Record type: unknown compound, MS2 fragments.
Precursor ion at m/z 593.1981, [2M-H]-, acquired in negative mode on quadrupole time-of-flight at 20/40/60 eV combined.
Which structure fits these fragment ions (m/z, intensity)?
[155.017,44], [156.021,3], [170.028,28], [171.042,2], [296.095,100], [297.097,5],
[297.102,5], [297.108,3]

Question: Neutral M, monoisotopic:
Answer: 297.1035
Question: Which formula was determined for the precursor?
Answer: C28H37N2O8S2-
Question: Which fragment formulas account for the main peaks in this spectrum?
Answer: 296.095 C14H18NO4S-; 170.028 C7H8NO2S-; 155.017 C7H7O2S-
Question: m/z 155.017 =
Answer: C7H7O2S-
Question: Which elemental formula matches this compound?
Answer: C14H19NO4S
Question: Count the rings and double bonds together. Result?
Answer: 6
Question: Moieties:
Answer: carboxylic acid, sulfonamide, benzene ring
Question: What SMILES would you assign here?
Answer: Cc1ccc(S(=O)(=O)NC2(C(=O)O)CCCCC2)cc1
